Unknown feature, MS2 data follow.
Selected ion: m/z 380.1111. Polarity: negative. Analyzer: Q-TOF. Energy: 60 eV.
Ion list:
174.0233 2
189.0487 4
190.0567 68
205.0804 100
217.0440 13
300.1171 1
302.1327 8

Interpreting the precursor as [M-H]- gives M = 380.1111 + 1.0073, i.e. 381.1184 Da.
Within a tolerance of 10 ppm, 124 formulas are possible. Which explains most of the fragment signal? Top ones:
C15H17F2N7OS +0.1 ppm, 100%
C17H23N3O3S2 +0.8 ppm, 100%
C14H19ClF3N5O2 +1.2 ppm, 100%
C13H19F3N5O3P +1.6 ppm, 100%
Tied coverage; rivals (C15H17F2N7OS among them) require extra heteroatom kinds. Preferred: C17H23N3O3S2, +0.8 ppm, RDBE 8.
With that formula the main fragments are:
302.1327 C16H20N3OS-, loss of CH2O2S
217.0440 C11H9N2OS-, loss of C6H13NO2S
205.0804 C11H13N2S-, loss of C6H9NO3S
189.0487 C10H9N2S-, loss of C7H13NO3S
Structure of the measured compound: N-(2-tert-butyl-1,3-benzothiazol-6-yl)-1-methanesulfonylpyrrolidine-2-carboxamide, C17H23N3O3S2, CC(C)(C)c1nc2ccc(NC(=O)C3CCCN3S(C)(=O)=O)cc2s1.
